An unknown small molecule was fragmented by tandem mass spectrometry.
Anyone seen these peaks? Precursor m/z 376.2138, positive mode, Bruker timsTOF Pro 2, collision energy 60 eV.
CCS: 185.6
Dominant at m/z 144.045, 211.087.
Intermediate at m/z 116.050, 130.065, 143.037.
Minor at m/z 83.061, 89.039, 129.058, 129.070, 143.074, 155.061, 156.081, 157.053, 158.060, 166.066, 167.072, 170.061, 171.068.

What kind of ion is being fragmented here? [M+H]+. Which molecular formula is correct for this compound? C22H25N5O. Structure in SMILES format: Cc1cncn1C1CCN(C(=O)c2cn(CCCC#N)c3ccccc23)CC1.
